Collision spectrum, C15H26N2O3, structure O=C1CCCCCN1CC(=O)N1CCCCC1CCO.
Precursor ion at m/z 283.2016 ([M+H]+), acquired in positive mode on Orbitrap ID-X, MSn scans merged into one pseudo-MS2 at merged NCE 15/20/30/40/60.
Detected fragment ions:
faint (below 5%) | 95.0855, 265.1910
moderate (5-30%) | 44.0495, 55.0542, 56.0494, 67.0542, 69.0698, 283.2017
intense (above 30% of base peak) | 98.0963, 126.0912, 130.1225, 154.0859
